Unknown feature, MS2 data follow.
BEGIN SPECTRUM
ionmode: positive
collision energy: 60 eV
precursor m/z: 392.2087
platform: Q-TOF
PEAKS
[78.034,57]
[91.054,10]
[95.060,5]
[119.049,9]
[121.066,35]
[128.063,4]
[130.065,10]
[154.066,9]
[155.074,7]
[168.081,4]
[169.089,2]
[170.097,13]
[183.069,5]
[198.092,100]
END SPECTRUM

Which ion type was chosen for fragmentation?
[M+H]+
Molecular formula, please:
C22H25N5O2
Molecule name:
(5R,6S)-6-(1-methyl-1H-pyrazol-4-yl)-5-({[3-methyl-4-(pyridin-3-yloxy)phenyl]methyl}amino)piperidin-2-one
Connectivity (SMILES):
Cc1cc(CNC2CCC(=O)NC2c2cnn(C)c2)ccc1Oc1cccnc1
